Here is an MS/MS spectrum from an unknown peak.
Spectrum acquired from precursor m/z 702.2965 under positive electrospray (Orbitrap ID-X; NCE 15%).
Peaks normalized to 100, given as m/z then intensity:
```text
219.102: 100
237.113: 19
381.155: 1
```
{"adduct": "[M+NH4]+", "fragments": "237.113 C13H17O4+; 219.102 C13H15O3+", "formula": "C32H44O16", "class": "Lignan glycosides", "groups": "alcohol, methoxy, glycoside, benzene ring", "smiles": "COc1cc(CC2COC(c3ccc(OC4OC(CO)C(O)C(O)C4O)c(OC)c3)C2CO)ccc1OC1OC(CO)C(O)C(O)C1O", "name": "Clemastanin B", "reported_from": "Sedum sarmentosum"}
